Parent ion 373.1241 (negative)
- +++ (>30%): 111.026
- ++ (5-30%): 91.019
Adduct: [M-H]-
Neutral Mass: 374.1312
Candidate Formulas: C16H23FN2O5S (+0.5 ppm), C18H20FN4O2P (+1.6 ppm), C15H22N2O9 (-3.1 ppm); 116 CHNOPSFCl formulas within 10 ppm
Formula: C16H23FN2O5S
Smiles: CS(=O)(=O)N1CCC(N(CCOc2ccc(F)cc2)CC(=O)O)CC1
Name: 2-{[2-(4-fluorophenoxy)ethyl](1-methanesulfonylpiperidin-4-yl)amino}acetic acid
Instrument: Bruker timsTOF Pro 2
Collision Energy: 60 eV
Ccs: 186.2
